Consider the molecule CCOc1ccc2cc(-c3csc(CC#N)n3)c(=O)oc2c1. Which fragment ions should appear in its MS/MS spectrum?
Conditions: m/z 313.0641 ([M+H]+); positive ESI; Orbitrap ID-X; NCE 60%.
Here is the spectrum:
```text
131.049	131 "C9H7O+",
135.026	70,
162.013	74,
163.021	302,
175.039	74 "C10H7O3+",
188.017	95,
190.008	189,
191.016	65,
202.032	91 "C11H8NOS+",
218.003	999,
229.043	261,
230.027	189 "C12H8NO2S+",
246.035	82,
258.022	359 "C13H8NO3S+"
```
